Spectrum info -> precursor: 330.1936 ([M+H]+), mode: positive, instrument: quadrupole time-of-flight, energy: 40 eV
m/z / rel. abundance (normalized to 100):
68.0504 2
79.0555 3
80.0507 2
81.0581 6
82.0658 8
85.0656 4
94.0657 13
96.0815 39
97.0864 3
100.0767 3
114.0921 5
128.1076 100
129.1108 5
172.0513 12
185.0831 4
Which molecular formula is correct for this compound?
C17H23N5O2
Does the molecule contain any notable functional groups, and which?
amide, methoxy, tertiary amine, benzene ring, pyrrolidine
Top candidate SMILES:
COC1CC(CN(C)C(=O)c2ncn(-c3ccccc3)n2)N(C)C1
